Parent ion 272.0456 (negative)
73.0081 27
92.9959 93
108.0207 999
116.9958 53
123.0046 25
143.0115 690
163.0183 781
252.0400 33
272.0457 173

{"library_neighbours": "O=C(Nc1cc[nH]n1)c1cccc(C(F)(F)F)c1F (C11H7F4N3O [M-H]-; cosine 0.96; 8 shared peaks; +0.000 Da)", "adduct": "[M-H]-", "neutral_mass": "273.0525", "candidate_formulas": "C11H8ClN7 (-0.3 ppm), C11H7F4N3O (+1.3 ppm), C14H6F3N3 (+5.5 ppm), C8H16FNO4S2 (+8.8 ppm); 34 CHNOPSFCl formulas within 10 ppm", "formula": "C11H7F4N3O", "smiles": "O=C(Nc1cn[nH]c1)c1cccc(C(F)(F)F)c1F", "instrument": "Bruker timsTOF Pro 2", "collision_energy": "stepped 20/40/60 eV", "ccs": "152.7"}
